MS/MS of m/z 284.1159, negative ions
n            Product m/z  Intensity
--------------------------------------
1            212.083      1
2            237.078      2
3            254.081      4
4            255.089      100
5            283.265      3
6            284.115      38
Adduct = [M-H]-
Formula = C14H15N5O2
Name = 2-oxo-N-{[2-(1H-pyrazol-1-yl)phenyl]methyl}imidazolidine-4-carboxamide
Smiles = O=C1NCC(C(=O)NCc2ccccc2-n2cccn2)N1
Instrument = Bruker timsTOF Pro 2
Collision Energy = 20 eV
